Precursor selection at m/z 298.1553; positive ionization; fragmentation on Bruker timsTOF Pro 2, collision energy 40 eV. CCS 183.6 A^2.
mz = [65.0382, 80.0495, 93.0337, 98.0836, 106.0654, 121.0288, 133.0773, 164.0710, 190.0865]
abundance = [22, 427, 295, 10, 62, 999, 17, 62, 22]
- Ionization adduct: [M+H]+
- Molecular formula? C17H19N3O2
- Substructures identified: amide, phenol, tertiary amine, benzene ring, pyridine, piperazine
- Inferred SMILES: O=C(c1cccc(O)c1)N1CCN(Cc2ccncc2)CC1
- What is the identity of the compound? 3-{4-[(pyridin-4-yl)methyl]piperazine-1-carbonyl}phenol
